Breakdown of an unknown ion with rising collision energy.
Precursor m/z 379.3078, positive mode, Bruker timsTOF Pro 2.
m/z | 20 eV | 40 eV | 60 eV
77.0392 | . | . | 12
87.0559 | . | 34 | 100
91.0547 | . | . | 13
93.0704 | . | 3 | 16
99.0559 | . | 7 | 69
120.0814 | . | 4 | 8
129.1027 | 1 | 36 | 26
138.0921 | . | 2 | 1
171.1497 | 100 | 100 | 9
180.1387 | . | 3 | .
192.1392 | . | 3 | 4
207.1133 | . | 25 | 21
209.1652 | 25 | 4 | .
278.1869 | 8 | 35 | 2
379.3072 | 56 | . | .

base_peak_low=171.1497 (C9H19N2O+); base_peak_high=87.0559 (C3H7N2O+)
Determine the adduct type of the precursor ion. [M+H]+
Propose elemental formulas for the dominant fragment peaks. 278.1869 C15H24N3O2+; 209.1652 C12H21N2O+; 207.1133 C11H15N2O2+; 171.1497 C9H19N2O+; 129.1027 C6H13N2O+; 99.0559 C4H7N2O+; 93.0704 C7H9+; 91.0547 C7H7+
Top-ranked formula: C21H38N4O2
Proposed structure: CC(C)N(CCNC(=O)N1CCC2(CC1)CC2C(=O)N(C)C1CC1)C(C)C
